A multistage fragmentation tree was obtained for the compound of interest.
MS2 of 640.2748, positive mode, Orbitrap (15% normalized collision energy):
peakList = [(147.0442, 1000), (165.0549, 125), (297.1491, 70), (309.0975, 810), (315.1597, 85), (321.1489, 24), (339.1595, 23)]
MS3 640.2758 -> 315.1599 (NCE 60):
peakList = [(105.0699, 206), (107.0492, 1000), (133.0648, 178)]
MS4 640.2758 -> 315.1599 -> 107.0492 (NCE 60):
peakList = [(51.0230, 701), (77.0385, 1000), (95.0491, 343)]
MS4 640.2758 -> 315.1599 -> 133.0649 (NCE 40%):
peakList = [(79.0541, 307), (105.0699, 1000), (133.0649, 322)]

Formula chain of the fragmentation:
C34H42NO11+ -(C15H19NO7)-> C19H23O4+ -(C12H16O3)-> C7H7O+
C34H42NO11+ -(C15H19NO7)-> C19H23O4+ -(C10H14O3)-> C9H9O+
Adduct	[M+NH4]+
Formula	C34H38O11
Class	Phenylpropanoids and polyketides > Diarylheptanoids > Linear diarylheptanoids
Smiles	O=C(CCc1ccc(O)cc1)CC(CCc1ccc(O)cc1)OC1OC(COC(=O)C=Cc2ccc(O)cc2)C(O)C(O)C1O
